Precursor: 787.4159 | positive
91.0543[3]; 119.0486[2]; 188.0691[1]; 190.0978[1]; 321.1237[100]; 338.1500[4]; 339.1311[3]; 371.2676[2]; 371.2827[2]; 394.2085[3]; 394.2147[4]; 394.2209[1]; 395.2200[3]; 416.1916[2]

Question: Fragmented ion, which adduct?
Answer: [2M+H]+
Question: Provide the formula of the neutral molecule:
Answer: C23H27N3O3
Question: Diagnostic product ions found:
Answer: 91.0543 = benzyl/tropylium
Question: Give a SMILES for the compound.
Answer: CCC(C)NC(=O)c1cccc(CNC(=O)c2ccc3c(c2)NC(=O)C3(C)C)c1
Question: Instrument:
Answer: Bruker timsTOF Pro 2
Question: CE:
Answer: 60 eV
Question: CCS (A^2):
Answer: 276.6
